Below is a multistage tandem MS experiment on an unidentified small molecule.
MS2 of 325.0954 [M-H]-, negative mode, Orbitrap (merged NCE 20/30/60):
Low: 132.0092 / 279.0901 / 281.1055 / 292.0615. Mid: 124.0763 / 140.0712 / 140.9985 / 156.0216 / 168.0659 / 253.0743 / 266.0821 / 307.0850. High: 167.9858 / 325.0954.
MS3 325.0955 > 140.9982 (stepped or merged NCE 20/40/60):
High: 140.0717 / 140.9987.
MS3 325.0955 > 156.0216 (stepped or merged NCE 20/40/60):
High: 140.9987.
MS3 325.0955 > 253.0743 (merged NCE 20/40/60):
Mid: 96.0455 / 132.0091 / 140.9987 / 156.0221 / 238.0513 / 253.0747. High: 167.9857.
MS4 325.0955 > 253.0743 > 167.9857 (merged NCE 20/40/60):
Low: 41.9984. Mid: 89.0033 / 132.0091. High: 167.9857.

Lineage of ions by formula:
C15H18ClN2O4- -(C8H11NO3)-> C7H7ClNO-
C15H18ClN2O4- -(C3H4O2)-> C12H14ClN2O2- -(C5H11N)-> C7H3ClNO2-
What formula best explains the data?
C15H19ClN2O4
Structure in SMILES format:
COc1ccc(NC(=O)CN2CCCC2(C)C(=O)O)cc1Cl
